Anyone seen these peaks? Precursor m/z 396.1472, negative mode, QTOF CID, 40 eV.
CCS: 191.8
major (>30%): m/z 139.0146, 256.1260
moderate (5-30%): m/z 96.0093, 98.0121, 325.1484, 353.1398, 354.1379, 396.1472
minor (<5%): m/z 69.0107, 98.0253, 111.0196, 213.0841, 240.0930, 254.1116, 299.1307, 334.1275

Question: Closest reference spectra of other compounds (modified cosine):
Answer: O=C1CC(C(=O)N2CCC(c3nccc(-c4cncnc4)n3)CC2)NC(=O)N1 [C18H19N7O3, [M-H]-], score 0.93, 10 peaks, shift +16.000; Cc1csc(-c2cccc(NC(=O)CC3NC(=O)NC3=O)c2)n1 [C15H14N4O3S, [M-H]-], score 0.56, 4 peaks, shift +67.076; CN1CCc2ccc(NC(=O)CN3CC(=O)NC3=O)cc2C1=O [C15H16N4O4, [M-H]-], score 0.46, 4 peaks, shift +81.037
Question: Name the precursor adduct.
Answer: [M-H]-
Question: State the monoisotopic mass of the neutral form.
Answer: 397.1550
Question: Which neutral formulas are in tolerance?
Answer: C20H20FN5O3 (-1.4 ppm), C21H24N3O3P (-2.6 ppm), C10H27ClF2N7O3P (-6.2 ppm), C11H25FN9O2PS (-7.3 ppm), C14H26F2N5O2PS (+8.0 ppm); 108 CHNOPSFCl formulas within 10 ppm
Question: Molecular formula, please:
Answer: C20H20FN5O3
Question: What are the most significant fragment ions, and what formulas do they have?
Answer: 354.1379 C18H17FN5O2-; 353.1398 C19H18FN4O2-; 325.1484 C18H18FN4O-; 256.1260 C15H15FN3-; 240.0930 C14H11FN3-; 139.0146 C5H3N2O3-; 111.0196 C4H3N2O2-; 96.0093 C4H2NO2-
Question: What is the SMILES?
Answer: O=C1CC(C(=O)N2CCC(c3nccc(-c4ccc(F)cc4)n3)CC2)NC(=O)N1
